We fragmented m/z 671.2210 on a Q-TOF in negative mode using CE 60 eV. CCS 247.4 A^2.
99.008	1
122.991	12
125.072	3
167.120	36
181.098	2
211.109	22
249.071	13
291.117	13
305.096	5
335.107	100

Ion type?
[2M-H]-
What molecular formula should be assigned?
C16H20N2O4S
Assign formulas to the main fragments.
335.107 C16H19N2O4S-, 211.109 C10H15N2O3-, 167.120 C9H15N2O-
SMILES:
C1(C(=O)O)CC(=O)N(C2CCN(C(=O)Cc3ccsc3)CC2)C1
Best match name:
5-oxo-1-{1-[2-(thiophen-3-yl)acetyl]piperidin-4-yl}pyrrolidine-3-carboxylic acid
